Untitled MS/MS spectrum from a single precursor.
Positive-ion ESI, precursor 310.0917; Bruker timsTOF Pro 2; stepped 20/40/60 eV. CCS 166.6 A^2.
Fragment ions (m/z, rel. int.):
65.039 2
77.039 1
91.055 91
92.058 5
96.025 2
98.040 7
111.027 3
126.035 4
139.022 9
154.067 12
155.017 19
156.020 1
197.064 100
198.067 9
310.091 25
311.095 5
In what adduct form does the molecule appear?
[M+H]+
Neutral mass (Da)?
309.0835
What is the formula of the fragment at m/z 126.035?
C6H5FNO+
Molecular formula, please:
C15H16FNO3S
What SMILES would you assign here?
Cc1cccc(S(=O)(=O)CCCn2cc(F)ccc2=O)c1
Compound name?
5-fluoro-1-[3-(3-methylbenzenesulfonyl)propyl]-1,2-dihydropyridin-2-one
